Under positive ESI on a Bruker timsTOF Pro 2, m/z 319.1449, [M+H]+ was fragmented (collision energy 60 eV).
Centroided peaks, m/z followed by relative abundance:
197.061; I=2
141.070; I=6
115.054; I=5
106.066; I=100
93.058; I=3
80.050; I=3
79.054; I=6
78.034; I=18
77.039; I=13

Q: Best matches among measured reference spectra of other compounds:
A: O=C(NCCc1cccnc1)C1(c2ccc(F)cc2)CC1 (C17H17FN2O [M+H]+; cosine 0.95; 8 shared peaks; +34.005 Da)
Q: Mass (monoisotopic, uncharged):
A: 318.1368
Q: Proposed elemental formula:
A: C20H18N2O2
Q: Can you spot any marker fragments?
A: 77.039 = phenyl
Q: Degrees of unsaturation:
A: 13
Q: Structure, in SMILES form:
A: O=C(NCCc1cccnc1)c1ccc(Oc2ccccc2)cc1
